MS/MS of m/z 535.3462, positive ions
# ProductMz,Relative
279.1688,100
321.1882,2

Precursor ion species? [2M+Na]+
Based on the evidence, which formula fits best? C13H24N2O3
Top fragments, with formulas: 279.1688 C13H24N2NaO3+
MS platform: Bruker timsTOF Pro 2
CE: 60 eV
CCS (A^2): 228.5
